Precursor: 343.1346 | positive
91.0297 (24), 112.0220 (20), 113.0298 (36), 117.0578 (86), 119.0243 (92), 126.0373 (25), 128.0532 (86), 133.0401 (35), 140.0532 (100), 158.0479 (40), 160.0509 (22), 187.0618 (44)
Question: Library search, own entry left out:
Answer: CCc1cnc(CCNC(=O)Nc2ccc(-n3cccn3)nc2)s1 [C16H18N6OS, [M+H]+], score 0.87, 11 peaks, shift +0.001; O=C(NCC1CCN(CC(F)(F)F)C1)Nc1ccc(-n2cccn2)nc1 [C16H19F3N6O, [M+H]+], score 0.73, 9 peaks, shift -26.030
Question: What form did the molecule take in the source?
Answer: [M+H]+
Question: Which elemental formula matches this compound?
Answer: C16H18N6OS
Question: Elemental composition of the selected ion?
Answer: C16H19N6OS+
Question: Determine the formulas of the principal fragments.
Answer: 187.0618 C9H7N4O+; 140.0532 C7H10NS+; 133.0401 C7H5N2O+; 128.0532 C6H10NS+; 126.0373 C6H8NS+; 119.0243 C6H3N2O+; 113.0298 C5H7NS+; 91.0297 C5H3N2+
Question: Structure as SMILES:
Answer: Cc1csc(C(C)CNC(=O)Nc2ccc(-n3cccn3)nc2)n1
Question: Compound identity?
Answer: 3-[2-(4-methyl-1,3-thiazol-2-yl)propyl]-1-[6-(1H-pyrazol-1-yl)pyridin-3-yl]urea
Question: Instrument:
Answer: Bruker timsTOF Pro 2
Question: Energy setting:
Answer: 60 eV
